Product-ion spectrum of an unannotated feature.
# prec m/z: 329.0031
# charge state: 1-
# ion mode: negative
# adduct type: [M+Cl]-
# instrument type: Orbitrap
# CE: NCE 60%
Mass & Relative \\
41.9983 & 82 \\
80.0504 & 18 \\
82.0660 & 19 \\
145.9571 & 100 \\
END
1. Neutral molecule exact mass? 294.0338
2. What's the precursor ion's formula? C11H13Cl3FN2O2-
3. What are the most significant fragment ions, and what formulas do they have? 145.9571 C5H2Cl2N-; 82.0660 C5H8N-; 41.9983 CNO-
4. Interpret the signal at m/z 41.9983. CNO-
5. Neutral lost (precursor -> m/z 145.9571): C6H11ClFNO2
6. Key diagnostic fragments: 41.9983 = cyanate
7. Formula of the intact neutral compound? C11H13Cl2FN2O2
8. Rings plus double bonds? 5
9. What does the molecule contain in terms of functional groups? amide; alcohol; pyridine; aryl chloride
10. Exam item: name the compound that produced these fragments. (R)-4,6-DICHLORO-N-(2-FLUORO-3-HYDROXY-3-METHYLBUTYL)NICOTINAMIDE
11. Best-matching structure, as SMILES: n1cc(C(=O)NCC(F)C(C)(C)O)c(Cl)cc1Cl
